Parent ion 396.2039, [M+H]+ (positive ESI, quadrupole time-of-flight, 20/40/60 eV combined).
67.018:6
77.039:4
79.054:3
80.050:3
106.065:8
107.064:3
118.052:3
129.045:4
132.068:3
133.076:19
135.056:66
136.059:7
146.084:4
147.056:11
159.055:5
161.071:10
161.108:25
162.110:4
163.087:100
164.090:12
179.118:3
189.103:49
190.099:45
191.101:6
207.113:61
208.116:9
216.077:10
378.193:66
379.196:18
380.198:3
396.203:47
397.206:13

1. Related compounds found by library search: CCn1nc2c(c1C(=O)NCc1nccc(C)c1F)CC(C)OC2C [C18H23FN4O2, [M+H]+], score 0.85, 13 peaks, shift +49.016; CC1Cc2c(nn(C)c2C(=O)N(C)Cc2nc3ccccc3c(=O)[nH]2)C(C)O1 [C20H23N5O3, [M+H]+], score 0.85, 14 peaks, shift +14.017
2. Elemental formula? C21H25N5O3
3. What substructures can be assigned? amide, benzene ring, pyrazole, pyrimidine
4. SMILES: CCn1nc2c(c1C(=O)N(C)Cc1nc3ccccc3c(=O)[nH]1)CC(C)OC2C
